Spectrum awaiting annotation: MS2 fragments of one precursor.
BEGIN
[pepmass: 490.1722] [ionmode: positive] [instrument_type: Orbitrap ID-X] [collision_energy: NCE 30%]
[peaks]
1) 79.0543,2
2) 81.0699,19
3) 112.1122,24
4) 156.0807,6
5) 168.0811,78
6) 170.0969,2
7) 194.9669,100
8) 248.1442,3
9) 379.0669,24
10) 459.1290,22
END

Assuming [M+H]+, what neutral mass results? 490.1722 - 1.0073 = 489.1649 Da.
Taking C28H28ClN3OS from the 156 candidates at 5 ppm (+1.6 ppm error, RDBE 16).
Product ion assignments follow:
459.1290 C27H24ClN2OS+, loss of methylamine (CH5N)
379.0669 C21H16ClN2OS+, loss of C7H13N
194.9669 C9H4ClOS+, loss of C19H25N3
168.0811 C12H10N+, loss of C16H19ClN2OS
156.0807 C11H10N+, loss of C17H19ClN2OS
112.1122 C7H14N+, loss of C21H15ClN2OS
81.0699 C6H9+, loss of C22H20ClN3OS
Verdict: c1ccc(CN(C(=O)c2sc3ccccc3c2Cl)C2CCC(NC)CC2)cc1-c1ccncc1 (formula C28H28ClN3OS).
Assign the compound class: Pyridines and derivatives / Phenylpyridines
